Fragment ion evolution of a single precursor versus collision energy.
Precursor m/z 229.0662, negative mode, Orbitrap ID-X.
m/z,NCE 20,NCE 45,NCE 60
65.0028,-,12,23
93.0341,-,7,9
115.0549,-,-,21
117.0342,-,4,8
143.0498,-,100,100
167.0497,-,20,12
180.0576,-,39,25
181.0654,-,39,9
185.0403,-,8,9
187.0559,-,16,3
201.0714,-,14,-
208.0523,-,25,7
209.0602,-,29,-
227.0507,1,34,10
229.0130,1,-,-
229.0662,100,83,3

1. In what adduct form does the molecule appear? [M-H]-
2. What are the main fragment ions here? 209.0602 C14H9O2-; 201.0714 C13H10FO-; 181.0654 C13H9O-
3. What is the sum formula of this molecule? C14H11FO2
4. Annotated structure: Oc1ccc(C=Cc2cc(O)cc(F)c2)cc1
